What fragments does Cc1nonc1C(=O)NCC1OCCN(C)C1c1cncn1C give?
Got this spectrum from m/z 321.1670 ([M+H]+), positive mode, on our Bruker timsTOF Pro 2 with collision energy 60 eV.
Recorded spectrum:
strong (>30%): 112.0762 83.0604
medium (5-30%): 82.0652
weak (<5%): 96.0687 84.0805 70.0652
CCS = 171.2
